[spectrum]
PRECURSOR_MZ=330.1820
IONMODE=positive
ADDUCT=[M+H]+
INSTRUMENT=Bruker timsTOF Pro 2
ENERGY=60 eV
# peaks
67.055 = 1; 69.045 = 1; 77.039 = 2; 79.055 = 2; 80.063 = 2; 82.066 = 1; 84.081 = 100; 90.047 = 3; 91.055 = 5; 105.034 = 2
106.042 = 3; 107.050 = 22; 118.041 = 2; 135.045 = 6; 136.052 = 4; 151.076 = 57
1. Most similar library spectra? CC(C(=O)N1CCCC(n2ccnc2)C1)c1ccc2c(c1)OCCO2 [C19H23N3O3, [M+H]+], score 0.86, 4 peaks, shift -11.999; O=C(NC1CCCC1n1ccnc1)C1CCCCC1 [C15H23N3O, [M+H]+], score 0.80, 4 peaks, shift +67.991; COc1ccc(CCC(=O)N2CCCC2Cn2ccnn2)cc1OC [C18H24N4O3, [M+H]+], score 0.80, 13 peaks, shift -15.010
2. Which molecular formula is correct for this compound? C18H23N3O3
3. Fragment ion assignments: 151.076 C9H11O2+, 107.050 C7H7O+, 84.081 C5H10N+
4. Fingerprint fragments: 107.050 = hydroxybenzyl, 91.055 = benzyl/tropylium, 84.081 = tetrahydropyridinium (piperidine type), 77.039 = phenyl
5. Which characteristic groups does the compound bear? amide; methoxy; benzene ring; piperidine; imidazole
6. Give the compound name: 2-(3,4-dimethoxyphenyl)-1-[3-(1H-imidazol-1-yl)piperidin-1-yl]ethan-1-one
7. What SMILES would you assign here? COc1ccc(CC(=O)N2CCCC(n3ccnc3)C2)cc1OC
